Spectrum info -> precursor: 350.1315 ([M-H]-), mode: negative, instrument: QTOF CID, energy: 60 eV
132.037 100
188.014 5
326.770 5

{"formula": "C20H18FN3O2", "smiles": "O=C(c1c[nH]nc1-c1ccc(F)cc1)N1CCOC(c2ccccc2)C1"}
